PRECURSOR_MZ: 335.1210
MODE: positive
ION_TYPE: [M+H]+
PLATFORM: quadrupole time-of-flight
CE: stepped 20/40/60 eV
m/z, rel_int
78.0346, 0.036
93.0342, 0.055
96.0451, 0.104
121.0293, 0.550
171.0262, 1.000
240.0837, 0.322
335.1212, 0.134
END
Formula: C17H16F2N2O3
Name: 2-({1-[4-(difluoromethoxy)benzoyl]pyrrolidin-3-yl}oxy)pyridine
Smiles: O=C(c1ccc(OC(F)F)cc1)N1CCC(Oc2ccccn2)C1
